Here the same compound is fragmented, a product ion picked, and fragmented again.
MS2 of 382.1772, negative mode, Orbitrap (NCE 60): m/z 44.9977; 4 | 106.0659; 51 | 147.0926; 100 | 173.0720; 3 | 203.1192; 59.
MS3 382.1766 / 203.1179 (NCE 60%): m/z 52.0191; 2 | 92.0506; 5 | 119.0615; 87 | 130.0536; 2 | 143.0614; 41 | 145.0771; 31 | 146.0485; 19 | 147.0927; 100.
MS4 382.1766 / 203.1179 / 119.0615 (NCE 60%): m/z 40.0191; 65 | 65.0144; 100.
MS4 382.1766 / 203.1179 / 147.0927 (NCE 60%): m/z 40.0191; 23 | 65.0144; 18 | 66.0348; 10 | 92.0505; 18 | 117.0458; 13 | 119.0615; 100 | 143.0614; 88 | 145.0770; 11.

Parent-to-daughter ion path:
C21H24N3O4-, minus C9H9NO3 gives C12H15N2O-, minus C5H8O gives C7H7N2-
C21H24N3O4-, minus C9H9NO3 gives C12H15N2O-, minus C3H4O gives C9H11N2-
Adduct	[M+HCOO]-
Formula	C20H23N3O2
Smiles	c1ccc(C)cc1NC(=O)Nc1ccc2c(c1)N(C(=O)CC)CCC2
